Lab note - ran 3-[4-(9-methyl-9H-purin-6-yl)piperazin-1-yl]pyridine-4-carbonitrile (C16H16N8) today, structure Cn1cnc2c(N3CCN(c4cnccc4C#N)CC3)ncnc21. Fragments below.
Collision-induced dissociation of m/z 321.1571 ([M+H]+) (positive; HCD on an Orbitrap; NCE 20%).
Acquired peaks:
Abundant: 321.156 | Less abundant: 176.093 / 293.124
